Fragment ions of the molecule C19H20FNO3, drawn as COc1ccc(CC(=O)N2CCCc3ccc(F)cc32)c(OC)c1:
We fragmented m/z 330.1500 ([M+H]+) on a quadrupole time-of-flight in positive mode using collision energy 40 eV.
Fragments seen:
(151.076; 100), (121.065; 51) [C8H9O+], (124.056; 11) [C7H7FN+], (91.054; 7) [C7H7+], (77.039; 3) [C6H5+]
CCS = 175.0
